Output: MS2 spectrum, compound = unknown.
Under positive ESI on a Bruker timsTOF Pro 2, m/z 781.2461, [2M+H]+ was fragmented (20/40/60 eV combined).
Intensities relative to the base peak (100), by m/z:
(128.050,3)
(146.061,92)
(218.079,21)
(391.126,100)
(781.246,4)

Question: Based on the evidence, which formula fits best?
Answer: C20H17F3N2O3
Question: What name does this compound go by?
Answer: 4-[6-(trifluoromethoxy)-1,2,3,4-tetrahydroquinoline-1-carbonyl]-1,2,3,4-tetrahydroquinolin-2-one
Question: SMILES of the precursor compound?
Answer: c12ccccc1C(C(=O)N1CCCc3cc(OC(F)(F)F)ccc31)CC(=O)N2
